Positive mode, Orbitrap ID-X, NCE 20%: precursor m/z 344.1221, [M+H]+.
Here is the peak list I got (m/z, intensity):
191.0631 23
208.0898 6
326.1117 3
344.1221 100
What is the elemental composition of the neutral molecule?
C18H18FN3OS
Report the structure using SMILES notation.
Cn1cc(-c2cccs2)nc1CCNC(=O)Cc1ccc(F)cc1
